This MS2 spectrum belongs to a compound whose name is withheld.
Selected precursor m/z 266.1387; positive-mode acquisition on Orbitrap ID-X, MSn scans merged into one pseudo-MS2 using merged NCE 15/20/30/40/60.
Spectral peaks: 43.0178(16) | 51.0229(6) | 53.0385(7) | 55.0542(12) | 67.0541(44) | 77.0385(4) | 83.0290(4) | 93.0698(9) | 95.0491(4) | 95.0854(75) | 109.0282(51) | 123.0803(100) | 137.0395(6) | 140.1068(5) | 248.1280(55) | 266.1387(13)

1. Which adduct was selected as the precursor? [M+H]+
2. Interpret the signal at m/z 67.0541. C5H7+
3. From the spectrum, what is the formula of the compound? C14H19NO4
4. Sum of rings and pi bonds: 6
5. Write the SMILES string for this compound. Cc1occc1C(=O)NC1CCCCCC1C(=O)O
